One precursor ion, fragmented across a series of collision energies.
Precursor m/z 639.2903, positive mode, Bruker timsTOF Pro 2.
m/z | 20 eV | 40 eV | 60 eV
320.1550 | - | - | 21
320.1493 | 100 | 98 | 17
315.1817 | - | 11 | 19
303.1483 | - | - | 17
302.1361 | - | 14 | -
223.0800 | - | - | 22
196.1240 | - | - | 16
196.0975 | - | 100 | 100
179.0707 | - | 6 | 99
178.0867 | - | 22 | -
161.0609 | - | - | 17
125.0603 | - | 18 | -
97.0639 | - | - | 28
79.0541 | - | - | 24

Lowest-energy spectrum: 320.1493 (C17H22NO5+) on top. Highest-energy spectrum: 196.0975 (C10H14NO3+) on top.
Question: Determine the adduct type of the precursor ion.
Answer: [2M+H]+
Question: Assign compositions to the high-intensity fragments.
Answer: 320.1493 C17H22NO5+; 302.1361 C17H20NO4+; 196.0975 C10H14NO3+; 179.0707 C10H11O3+; 178.0867 C10H12NO2+; 161.0609 C10H9O2+; 125.0603 C7H9O2+; 97.0639 C6H9O+
Question: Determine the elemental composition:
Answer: C17H21NO5
Question: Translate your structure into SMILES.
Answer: COc1cc(C(=O)O)ccc1CCNC(=O)C1CC2CCC1O2
